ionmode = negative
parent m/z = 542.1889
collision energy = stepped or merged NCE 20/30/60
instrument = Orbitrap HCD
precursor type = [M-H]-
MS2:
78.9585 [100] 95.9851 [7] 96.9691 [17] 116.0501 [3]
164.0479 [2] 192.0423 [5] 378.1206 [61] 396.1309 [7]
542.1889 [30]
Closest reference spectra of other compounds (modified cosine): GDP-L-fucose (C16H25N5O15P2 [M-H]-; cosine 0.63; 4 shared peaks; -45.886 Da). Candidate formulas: C16H35ClFN5O12 (+1.3 ppm), C24H33NO13 (+1.8 ppm), C18H32ClF6N7OS (-3.7 ppm), C23H34N3O10P (-3.7 ppm); 229 CHNOPSFCl formulas within 5 ppm. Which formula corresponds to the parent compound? C23H34N3O10P. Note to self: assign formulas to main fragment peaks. 96.9691 H2O4P-, 95.9851 H3NO3P-, 78.9585 O3P-. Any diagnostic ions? 96.9691 = dihydrogen phosphate, 78.9585 = metaphosphate. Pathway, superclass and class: Amino acids and Peptides; Small peptides; Dipeptides. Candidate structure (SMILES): CC(C)CC(NP(=O)(O)OC1OC(C)C(O)C(O)C1O)C(=O)NC(Cc1c[nH]c2ccccc12)C(=O)O. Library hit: phosphoramidon. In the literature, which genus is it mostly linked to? Streptomyces.
